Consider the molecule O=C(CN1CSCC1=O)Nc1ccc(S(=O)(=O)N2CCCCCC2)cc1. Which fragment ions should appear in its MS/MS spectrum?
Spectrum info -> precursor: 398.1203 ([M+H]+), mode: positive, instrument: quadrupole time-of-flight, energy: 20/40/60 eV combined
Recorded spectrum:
144.0117 <100> [C5H6NO2S+],
116.0169 <71> [C4H6NOS+],
88.0215 <47> [C3H6NS+],
398.1208 <28> [C17H24N3O4S2+],
98.0967 <19> [C6H12N+],
299.0148 <16> [C11H11N2O4S2+],
106.0652 <15> [C7H8N+],
132.0447 <14> [C8H6NO+],
235.0538 <11> [C11H11N2O2S+],
267.1157 <11> [C13H19N2O2S+],
92.0497 <11> [C6H6N+],
133.0767 <9> [C8H9N2+],
156.0119 <8> [C6H6NO2S+],
134.0607 <8> [C8H8NO+],
146.0088 <6>,
70.0651 <5> [C4H8N+],
108.0450 <4>,
79.0543 <4> [C6H7+],
118.0126 <4>,
143.0034 <4> [C5H5NO2S+]
CCS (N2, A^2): 198.3
